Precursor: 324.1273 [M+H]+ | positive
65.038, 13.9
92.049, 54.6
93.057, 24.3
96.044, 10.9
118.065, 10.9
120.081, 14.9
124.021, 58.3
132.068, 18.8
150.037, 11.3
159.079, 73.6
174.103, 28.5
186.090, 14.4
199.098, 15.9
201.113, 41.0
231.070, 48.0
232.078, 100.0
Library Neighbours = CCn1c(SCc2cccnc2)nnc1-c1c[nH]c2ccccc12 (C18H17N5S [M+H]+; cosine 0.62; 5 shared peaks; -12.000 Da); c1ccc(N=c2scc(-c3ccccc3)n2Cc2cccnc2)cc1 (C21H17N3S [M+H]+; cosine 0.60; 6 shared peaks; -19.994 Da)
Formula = C17H17N5S
Precursor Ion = C17H18N5S+
Smiles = Cc1ccc(N2CCn3c(SCc4ccccn4)nnc32)cc1
Instrument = Orbitrap ID-X
Collision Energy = 60% (normalized)
